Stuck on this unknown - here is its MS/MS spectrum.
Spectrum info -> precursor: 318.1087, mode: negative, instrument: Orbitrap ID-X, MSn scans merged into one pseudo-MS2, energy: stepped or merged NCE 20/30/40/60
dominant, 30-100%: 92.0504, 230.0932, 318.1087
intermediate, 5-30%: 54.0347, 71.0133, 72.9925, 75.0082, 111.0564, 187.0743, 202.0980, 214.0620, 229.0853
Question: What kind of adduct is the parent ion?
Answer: [M-H]-
Question: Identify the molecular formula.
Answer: C15H17N3O5
Question: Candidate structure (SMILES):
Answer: Cc1c(NC(=O)COCC(=O)O)c(=O)n(-c2ccccc2)n1C
